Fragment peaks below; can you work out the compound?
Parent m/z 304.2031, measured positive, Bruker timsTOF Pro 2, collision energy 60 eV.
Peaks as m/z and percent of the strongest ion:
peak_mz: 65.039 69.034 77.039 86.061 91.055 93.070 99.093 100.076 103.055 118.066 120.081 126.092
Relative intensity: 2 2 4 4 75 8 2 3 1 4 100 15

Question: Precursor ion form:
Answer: [M+H]+
Question: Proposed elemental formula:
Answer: C17H25N3O2
Question: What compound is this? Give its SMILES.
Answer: Cc1ccccc1NCCC(=O)N1CCN(C)C(=O)C1(C)C
Question: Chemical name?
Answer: 1,3,3-trimethyl-4-{3-[(2-methylphenyl)amino]propanoyl}piperazin-2-one
